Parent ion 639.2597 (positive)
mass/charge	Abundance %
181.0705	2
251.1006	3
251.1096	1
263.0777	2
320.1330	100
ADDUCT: [2M+H]+
NEUTRAL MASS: 319.1256
FORMULA: C12H16F3N5O2
SMILES: CCN1CC(C(=O)NCC(n2cncn2)C(F)(F)F)CC1=O
NAME: 1-ethyl-5-oxo-N-[3,3,3-trifluoro-2-(1H-1,2,4-triazol-1-yl)propyl]pyrrolidine-3-carboxamide
INSTRUMENT: Bruker timsTOF Pro 2
COLLISION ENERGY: 40 eV
CCS: 225.2
